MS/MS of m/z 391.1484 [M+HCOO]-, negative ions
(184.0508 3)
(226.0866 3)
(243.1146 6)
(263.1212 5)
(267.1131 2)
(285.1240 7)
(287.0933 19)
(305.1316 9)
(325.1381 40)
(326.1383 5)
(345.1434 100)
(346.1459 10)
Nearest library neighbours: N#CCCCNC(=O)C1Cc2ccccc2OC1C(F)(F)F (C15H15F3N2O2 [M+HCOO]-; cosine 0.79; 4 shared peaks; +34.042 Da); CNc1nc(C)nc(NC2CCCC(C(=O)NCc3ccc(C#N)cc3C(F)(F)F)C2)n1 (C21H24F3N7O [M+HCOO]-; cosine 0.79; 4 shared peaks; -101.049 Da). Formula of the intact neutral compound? C16H21F3N2O3. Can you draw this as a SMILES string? CCCc1occc1C(=O)N1CC(NC(C)=O)CCC1C(F)(F)F. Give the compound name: N-[1-(2-propylfuran-3-carbonyl)-6-(trifluoromethyl)piperidin-3-yl]acetamide. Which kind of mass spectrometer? Bruker timsTOF Pro 2. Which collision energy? 20/40/60 eV combined. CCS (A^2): 186.2.
